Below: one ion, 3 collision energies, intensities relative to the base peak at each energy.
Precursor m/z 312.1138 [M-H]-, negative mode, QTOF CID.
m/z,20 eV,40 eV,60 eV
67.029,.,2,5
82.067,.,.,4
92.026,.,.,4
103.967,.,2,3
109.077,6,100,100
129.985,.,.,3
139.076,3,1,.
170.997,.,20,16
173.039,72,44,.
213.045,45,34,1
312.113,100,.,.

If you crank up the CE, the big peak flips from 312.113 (C12H18N5O3S-) to 109.077 (C6H9N2-).
Formula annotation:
C12H19N5O3S
Report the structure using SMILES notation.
CC(C)n1cc(S(=O)(=O)Nc2noc(C(C)(C)C)n2)cn1
